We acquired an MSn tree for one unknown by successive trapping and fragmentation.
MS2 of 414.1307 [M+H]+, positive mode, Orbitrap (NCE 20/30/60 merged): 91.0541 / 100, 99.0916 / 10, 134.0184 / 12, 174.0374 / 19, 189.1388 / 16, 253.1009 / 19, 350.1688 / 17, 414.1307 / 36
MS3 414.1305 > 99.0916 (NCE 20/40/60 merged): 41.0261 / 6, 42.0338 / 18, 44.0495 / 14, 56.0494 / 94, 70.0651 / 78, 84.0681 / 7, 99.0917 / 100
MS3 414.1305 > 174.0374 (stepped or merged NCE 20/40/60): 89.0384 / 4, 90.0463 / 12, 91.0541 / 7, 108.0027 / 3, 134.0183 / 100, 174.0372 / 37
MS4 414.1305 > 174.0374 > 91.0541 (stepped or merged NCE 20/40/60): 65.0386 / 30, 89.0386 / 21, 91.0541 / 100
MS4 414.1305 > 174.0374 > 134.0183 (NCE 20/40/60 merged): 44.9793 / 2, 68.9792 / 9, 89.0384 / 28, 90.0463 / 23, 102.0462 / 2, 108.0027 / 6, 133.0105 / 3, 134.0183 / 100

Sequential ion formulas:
C21H24N3O2S2+ -(C16H13NO2S2)-> C5H11N2+
C21H24N3O2S2+ -(C11H16N2O2S)-> C10H8NS+ -(C3HNS)-> C7H7+
C21H24N3O2S2+ -(C11H16N2O2S)-> C10H8NS+ -(C2H2N)-> C8H6S+
1. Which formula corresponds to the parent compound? C21H23N3O2S2
2. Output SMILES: O=S(=O)(Cc1ccccc1)N1CCN(Cc2nc(-c3ccccc3)cs2)CC1
